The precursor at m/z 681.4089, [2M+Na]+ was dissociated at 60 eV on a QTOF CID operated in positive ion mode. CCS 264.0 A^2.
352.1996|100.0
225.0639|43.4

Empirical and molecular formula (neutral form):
C19H27N3O2
Fragment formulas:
352.1996 C19H27N3NaO2+; 225.0639 C11H10N2NaO2+
What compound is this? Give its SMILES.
c12ccccc1NC(=O)CC2CNC(=O)N(C)C1CCCCCC1
Name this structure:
1-cycloheptyl-1-methyl-3-[(2-oxo-1,2,3,4-tetrahydroquinolin-4-yl)methyl]urea
